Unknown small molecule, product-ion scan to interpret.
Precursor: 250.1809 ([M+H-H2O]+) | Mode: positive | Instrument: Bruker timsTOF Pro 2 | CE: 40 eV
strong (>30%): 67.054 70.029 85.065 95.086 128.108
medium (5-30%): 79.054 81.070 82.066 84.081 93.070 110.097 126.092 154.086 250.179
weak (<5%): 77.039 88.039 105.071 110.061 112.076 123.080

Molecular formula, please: C15H25NO3. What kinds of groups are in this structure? amide, alcohol, morpholine. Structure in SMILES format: O=C(CC1(O)CCCCC1)N1CCOC2CCCC21.
